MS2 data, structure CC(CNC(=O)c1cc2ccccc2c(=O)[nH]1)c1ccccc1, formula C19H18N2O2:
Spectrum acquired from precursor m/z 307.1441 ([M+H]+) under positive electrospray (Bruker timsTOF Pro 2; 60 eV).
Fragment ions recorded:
144.0453,42[C9H6NO+]  117.0343,11  91.0548,30[C7H7+]  89.0391,100[C7H5+]
